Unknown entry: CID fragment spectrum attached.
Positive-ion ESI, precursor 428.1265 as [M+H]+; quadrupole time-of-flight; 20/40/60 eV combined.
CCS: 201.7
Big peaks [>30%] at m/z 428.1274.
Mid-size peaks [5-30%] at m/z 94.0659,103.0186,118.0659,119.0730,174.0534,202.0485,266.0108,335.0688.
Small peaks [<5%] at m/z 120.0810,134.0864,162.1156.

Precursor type [M+H]+; M(neutral) = 428.1265 - 1.0073 = 427.1192 Da.
Mass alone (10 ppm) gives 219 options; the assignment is C19H20F3N3O3S, error +3.5 ppm, RDBE 10.
Top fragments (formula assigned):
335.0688 C13H14F3N2O3S+, loss of C6H7N
266.0108 C9H7F3NO3S+, loss of C10H14N2
202.0485 C9H7F3NO+, loss of C10H14N2O2S
174.0534 C8H7F3N+, loss of C11H14N2O3S
162.1156 C10H14N2+, loss of C9H7F3NO3S
120.0810 C8H10N+, loss of C11H11F3N2O3S
119.0730 C8H9N+, loss of C11H12F3N2O3S
Bond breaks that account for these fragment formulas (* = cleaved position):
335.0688 *C1CCN(S(=O)(=O)c2ccc(C(=O)NCC(F)(F)F)cc2)C1
266.0108 *S(=O)(=O)c1ccc(C(=O)NCC(F)(F)F)cc1
202.0485 *c1ccc(C(=O)NCC(F)(F)F)cc1
162.1156 *N1CCC(Nc2ccccc2)C1
Candidate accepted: O=C(NCC(F)(F)F)c1ccc(S(=O)(=O)N2CCC(Nc3ccccc3)C2)cc1, C19H20F3N3O3S.
